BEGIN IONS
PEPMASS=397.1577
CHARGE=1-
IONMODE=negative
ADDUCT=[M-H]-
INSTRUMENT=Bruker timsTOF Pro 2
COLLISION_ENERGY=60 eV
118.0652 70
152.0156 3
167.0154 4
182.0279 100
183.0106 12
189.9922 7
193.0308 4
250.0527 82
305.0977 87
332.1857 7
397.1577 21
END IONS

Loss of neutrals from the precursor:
C7H8 (toluene) to 305.0977
MolecularFormula:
C22H26N2O3S
Functional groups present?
amide, tertiary amine, benzene ring, piperidine
What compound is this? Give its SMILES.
CC1(C(=O)Nc2ccc3c(c2)S(=O)(=O)CC3)CCN(Cc2ccccc2)CC1
